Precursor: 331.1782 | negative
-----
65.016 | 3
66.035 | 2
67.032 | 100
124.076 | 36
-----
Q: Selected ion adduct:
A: [M-H]-
Q: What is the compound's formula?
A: C17H24N4O3
Q: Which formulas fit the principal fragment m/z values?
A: 124.076 C7H10NO-; 67.032 C3H3N2-; 65.016 C3HN2-
Q: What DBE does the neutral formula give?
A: 8
Q: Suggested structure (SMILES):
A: n1(C2CCOCC2)nccc1C(=O)NC1CCC(=O)NC1C1CC1
Q: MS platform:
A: Bruker timsTOF Pro 2
Q: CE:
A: 60 eV
Q: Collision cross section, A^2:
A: 181.8
